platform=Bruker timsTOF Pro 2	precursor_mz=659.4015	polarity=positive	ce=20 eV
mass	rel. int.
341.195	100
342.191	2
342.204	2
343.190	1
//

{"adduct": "[2M+Na]+", "neutral_mass": "318.2056", "formula": "C17H26N4O2", "precursor_ion": "C34H52N8NaO4+", "rdbe": "7"}
